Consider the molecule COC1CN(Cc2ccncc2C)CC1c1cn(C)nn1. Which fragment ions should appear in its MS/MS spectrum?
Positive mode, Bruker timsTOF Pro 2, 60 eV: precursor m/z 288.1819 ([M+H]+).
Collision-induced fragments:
intense: [77.0384 [C6H5+] / 106.0653 [C7H8N+] / 80.0495 [C5H6N+] / 94.0652 [C6H8N+] / 107.0606 [C6H7N2+] / 79.0545]
moderate: [121.0760 [C7H9N2+] / 82.0645 [C5H8N+] / 78.0334 [C5H4N+] / 68.0495 [C4H6N+] / 93.0571 [C6H7N+] / 96.0452 [C5H6NO+] / 92.0500 [C6H6N+] / 135.0911 [C8H11N2+] / 111.0671 / 83.0721 [C5H9N+]]
CCS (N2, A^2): 167.2
